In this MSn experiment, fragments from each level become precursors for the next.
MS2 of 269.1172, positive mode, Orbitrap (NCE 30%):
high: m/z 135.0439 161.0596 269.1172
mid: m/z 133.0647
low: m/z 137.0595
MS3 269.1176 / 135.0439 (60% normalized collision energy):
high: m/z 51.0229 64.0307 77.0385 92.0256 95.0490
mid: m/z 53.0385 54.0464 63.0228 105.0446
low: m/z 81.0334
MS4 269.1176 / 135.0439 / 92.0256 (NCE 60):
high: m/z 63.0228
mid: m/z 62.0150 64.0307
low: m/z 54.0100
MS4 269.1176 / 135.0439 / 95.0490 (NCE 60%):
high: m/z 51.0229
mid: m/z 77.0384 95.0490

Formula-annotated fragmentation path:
C17H17O3+, minus C9H10O gives C8H7O2+, minus C2H3O gives C6H4O+
C17H17O3+, minus C9H10O gives C8H7O2+, minus C2O gives C6H7O+
Q: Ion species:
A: [M+H]+
Q: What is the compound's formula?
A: C17H16O3
Q: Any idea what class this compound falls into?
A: Linear 1,3-diarylpropanoids / Chalcones and dihydrochalcones
Q: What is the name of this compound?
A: 4,4'-Dimethoxychalcone
Q: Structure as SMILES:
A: COc1ccc(C=CC(=O)c2ccc(OC)cc2)cc1
